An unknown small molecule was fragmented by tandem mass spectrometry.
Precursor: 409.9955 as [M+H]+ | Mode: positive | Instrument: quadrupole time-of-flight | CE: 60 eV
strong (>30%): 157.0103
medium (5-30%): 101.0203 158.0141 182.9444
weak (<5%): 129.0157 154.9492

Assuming [M+H]+, what neutral mass results? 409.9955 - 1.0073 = 408.9882 Da.
The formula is C16H10BrF2N3O3 (+2.1 ppm, RDBE 12).
Reading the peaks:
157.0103 C7H3F2O2+, loss of C9H8BrN3O
154.9492 C6H4Br+, loss of C10H7F2N3O3
129.0157 C6H3F2O+, loss of C10H8BrN3O2
101.0203 C5H3F2+, loss of C11H8BrN3O3
These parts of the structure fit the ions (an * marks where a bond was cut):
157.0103 *C(=O)c1c(O)cc(F)cc1F
154.9492 *c1cccc(Br)c1
129.0157 *c1c(O)cc(F)cc1F
Thus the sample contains N-{[5-(3-bromophenyl)-1,2,4-oxadiazol-3-yl]methyl}-2,4-difluoro-6-hydroxybenzamide (C16H10BrF2N3O3), drawn as O=C(NCc1noc(-c2cccc(Br)c2)n1)c1c(O)cc(F)cc1F.
